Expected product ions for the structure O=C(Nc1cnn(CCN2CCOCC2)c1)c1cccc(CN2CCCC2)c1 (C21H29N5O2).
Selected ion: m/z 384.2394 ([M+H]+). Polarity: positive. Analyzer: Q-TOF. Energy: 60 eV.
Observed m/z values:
70.0656 17 C4H8N+
84.0814 23 C5H10N+
100.0764 48 C5H10NO+
112.0761 8 C6H10NO+
114.0923 100 C6H12NO+
119.0511 3 C8H7O+
CCS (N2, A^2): 209.8
